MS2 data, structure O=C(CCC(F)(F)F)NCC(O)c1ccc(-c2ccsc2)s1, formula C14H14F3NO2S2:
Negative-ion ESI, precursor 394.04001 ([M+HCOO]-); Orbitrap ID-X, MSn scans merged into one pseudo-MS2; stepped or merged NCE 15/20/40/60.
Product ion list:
strong (>30%): 41.99821 [CNO-] 44.99759 94.02938 [C5H4NO-] 122.02428 142.03033 162.03633 182.04230 348.03225
medium (5-30%): 56.97998 66.03459 [C4H4N-] 68.01388 [C3H2NO-] 78.03462 85.00919 [C4H2FO-] 112.01997 [C5H3FNO-] 164.98290 328.02649
